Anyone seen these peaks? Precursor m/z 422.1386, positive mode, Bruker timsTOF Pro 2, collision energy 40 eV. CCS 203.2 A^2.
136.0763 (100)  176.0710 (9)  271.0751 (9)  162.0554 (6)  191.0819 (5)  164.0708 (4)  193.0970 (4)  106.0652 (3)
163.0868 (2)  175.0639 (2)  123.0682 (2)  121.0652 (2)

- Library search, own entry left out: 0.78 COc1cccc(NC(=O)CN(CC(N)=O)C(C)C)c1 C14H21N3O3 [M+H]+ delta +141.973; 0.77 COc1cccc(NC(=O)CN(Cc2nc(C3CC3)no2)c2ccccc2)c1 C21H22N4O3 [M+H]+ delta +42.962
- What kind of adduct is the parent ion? [M+H]+
- What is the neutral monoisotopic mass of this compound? 421.1308
- Formula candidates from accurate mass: C19H23N3O6S (+1.3 ppm), C14H30Cl2N3O5P (+3.1 ppm), C15H22F2N5O5P (-3.2 ppm); 177 CHNOPSFCl formulas within 10 ppm
- Elemental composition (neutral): C19H23N3O6S
- Does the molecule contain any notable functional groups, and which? amide; methoxy; sulfonamide; benzene ring
- Structural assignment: COc1cccc(NC(=O)CN(CC(=O)Nc2cccc(OC)c2)S(C)(=O)=O)c1
